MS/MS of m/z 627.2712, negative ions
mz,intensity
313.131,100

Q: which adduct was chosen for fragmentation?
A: [2M-H]-
Q: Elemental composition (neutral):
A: C16H18N4O3
Q: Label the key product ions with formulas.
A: 313.131 C16H17N4O3-
Q: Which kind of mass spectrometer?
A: Bruker timsTOF Pro 2
Q: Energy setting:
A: 20 eV
